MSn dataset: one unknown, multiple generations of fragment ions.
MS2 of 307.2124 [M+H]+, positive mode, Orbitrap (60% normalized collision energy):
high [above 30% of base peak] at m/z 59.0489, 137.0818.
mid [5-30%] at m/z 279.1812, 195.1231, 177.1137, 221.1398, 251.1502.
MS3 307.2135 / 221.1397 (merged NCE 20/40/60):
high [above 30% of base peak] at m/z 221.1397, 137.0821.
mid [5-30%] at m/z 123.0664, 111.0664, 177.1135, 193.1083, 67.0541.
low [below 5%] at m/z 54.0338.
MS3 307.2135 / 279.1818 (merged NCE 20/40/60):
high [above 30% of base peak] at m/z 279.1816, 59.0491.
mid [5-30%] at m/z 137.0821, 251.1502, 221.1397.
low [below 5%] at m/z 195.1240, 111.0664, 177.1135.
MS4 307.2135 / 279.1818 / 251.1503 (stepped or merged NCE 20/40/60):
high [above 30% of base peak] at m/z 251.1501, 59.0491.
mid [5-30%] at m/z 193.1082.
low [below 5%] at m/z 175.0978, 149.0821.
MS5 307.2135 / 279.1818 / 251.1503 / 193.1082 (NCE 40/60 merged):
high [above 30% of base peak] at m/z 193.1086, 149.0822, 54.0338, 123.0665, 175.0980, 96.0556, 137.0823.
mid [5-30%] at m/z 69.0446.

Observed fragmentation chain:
C16H27N4O2+, minus C5H10O gives C11H17N4O+
C16H27N4O2+, minus C2H4 gives C14H23N4O2+, minus C2H4 gives C12H19N4O2+, minus C3H6O gives C9H13N4O+
Formula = C16H26N4O2
Smiles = COCCn1c(C2CCC2)nnc1N1CCOC2(CCC2)C1
